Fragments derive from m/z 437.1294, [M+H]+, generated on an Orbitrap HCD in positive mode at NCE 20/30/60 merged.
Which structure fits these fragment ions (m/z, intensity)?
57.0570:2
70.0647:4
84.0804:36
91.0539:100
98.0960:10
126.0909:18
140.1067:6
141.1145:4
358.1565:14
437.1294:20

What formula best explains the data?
C21H25ClN2O4S
Putative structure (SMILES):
O=C(COc1ccc(S(=O)(=O)NCc2ccccc2)cc1Cl)N1CCCCCC1
